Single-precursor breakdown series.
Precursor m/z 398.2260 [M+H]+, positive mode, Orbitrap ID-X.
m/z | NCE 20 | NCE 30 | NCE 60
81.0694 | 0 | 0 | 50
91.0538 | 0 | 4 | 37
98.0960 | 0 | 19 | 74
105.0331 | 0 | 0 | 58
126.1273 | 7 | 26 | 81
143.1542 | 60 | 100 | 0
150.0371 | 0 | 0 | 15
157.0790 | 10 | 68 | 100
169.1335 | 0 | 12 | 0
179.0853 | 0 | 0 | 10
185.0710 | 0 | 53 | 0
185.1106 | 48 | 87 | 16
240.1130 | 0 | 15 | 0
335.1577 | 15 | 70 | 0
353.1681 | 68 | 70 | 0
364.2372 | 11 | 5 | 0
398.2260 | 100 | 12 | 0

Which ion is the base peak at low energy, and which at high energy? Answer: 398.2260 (C23H32N3OS+) and 157.0790 (C7H13N2S+), respectively.
FRAGMENTS: 353.1681 C21H25N2OS+; 335.1577 C21H23N2S+; 185.1106 C9H17N2S+; 179.0853 C14H11+; 157.0790 C7H13N2S+; 150.0371 C8H8NS+; 143.1542 C8H19N2+; 126.1273 C8H16N+
FORMULA: C23H31N3OS
SMILES: CN(C)C1CCCCC1NC(=S)NC(c1ccccc1)C(O)c1ccccc1
